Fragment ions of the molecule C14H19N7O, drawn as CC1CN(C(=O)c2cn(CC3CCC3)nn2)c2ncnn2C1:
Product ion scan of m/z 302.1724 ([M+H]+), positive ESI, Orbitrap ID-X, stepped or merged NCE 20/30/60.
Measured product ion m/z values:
# Minor (0-5%)
246.1703
# Intermediate (5-30%)
206.1036; 97.0507; 179.0929; 80.0493; 151.0979; 69.0697; 193.1086; 152.0819; 68.0129
# Dominant (30-100%)
302.1723; 274.1662; 139.0979; 246.1349
